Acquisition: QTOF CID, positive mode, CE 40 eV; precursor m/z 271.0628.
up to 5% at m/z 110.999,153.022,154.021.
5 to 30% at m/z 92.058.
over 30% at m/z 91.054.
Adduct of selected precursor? [M+H]+
Which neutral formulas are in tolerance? C15H11ClN2O (-1.7 ppm), C12H14O5S (-2.5 ppm), C10H11ClF4N2 (+3.1 ppm), C8H7F5N4O (+5.6 ppm), C7H12ClFN4O4 (+8.9 ppm); 33 CHNOPSFCl formulas within 10 ppm
Proposed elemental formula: C15H11ClN2O
Annotated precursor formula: C15H12ClN2O+
Note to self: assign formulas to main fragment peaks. 153.022 C7H6ClN2+; 110.999 C6H4Cl+; 91.054 C7H7+
Characteristic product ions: 91.054 = benzyl/tropylium
Structure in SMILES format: Clc1ccc(-c2noc(Cc3ccccc3)n2)cc1
